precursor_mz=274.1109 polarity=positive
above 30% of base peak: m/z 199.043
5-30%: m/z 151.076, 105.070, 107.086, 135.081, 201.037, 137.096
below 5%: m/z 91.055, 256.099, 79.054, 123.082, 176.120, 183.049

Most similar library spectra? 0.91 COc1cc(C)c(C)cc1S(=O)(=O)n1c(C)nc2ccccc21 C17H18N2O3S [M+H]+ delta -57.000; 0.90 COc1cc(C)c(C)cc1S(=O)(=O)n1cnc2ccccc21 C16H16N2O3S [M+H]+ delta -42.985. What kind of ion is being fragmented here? [M+H]+. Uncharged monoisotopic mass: 273.1035. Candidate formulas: C12H19NO4S (+0.5 ppm), C11H17FN3O2P (-2.3 ppm), C7H20ClN5O2S (+3.7 ppm); 26 CHNOPSFCl formulas within 10 ppm. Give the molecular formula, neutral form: C12H19NO4S. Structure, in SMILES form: COc1cc(C)c(C)cc1S(=O)(=O)NCC(C)O. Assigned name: N-(2-hydroxypropyl)-2-methoxy-4,5-dimethylbenzene-1-sulfonamide. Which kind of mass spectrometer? Bruker timsTOF Pro 2. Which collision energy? 20 eV. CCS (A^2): 160.5.
